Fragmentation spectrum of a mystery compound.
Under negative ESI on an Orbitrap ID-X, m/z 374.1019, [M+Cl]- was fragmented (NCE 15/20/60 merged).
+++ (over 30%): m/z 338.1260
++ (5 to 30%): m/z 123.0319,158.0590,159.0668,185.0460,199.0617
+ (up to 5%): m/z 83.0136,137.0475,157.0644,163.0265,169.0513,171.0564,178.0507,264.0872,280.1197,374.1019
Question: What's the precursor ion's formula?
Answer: C17H17ClN5O3-
Question: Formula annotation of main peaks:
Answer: 338.1260 C17H16N5O3-, 199.0617 C10H7N4O-, 185.0460 C9H5N4O-, 159.0668 C8H7N4-, 158.0590 C8H6N4-
Question: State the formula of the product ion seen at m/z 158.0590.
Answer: C8H6N4-
Question: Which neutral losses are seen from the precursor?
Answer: ClH (hydrogen chloride) to 338.1260
Question: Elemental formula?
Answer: C17H17N5O3
Question: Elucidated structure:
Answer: c1cc(NC(=O)Cn2cc(OC)c(=O)cc2C)cc(-c2ncn[nH]2)c1
